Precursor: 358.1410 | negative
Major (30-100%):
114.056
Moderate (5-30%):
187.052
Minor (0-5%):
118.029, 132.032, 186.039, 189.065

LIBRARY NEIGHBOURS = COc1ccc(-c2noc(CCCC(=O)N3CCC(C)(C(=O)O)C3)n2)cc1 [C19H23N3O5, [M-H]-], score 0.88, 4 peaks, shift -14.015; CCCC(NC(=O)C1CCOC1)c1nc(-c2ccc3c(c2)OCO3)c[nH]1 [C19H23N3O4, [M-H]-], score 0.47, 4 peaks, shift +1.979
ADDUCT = [M-H]-
NEUTRAL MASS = 359.1481
FORMULA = C18H21N3O5
SMILES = c1(-c2ccc(OC)cc2)noc(CCCC(=O)N2CCC(C(=O)O)C2)n1
INSTRUMENT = Bruker timsTOF Pro 2
COLLISION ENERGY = 40 eV
CCS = 194.7
